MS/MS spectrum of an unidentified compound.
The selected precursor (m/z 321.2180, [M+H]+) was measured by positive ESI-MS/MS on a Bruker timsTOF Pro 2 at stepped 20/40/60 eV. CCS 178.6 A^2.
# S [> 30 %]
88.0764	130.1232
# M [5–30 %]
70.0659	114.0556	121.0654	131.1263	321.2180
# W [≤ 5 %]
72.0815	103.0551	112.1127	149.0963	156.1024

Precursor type [M+H]+; M(neutral) = 321.2180 - 1.0073 = 320.2107 Da.
For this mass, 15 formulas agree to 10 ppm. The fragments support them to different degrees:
C15H29FN2O4 -1.3 ppm, 90%
C18H28N2O3 +2.3 ppm, 96%
C12H29N6O2P +5.5 ppm, 90%
Assigned: C18H28N2O3; ppm error +2.3; rings + double bonds 6.
Fragment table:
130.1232 C7H16NO+, loss of C11H13NO2
121.0654 C8H9O+, loss of C10H20N2O2
114.0556 C5H8NO2+, loss of C13H21NO
88.0764 C4H10NO+, loss of C14H19NO2
70.0659 C4H8N+, loss of C14H21NO3
Each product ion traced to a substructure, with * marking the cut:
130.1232 *N1CCC(C)OC(C)C1
121.0654 *c1ccc(OCC)cc1
Everything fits CCOc1ccc(CCNC(=O)N2CCC(C)OC(C)C2)cc1, a C18H28N2O3 molecule.
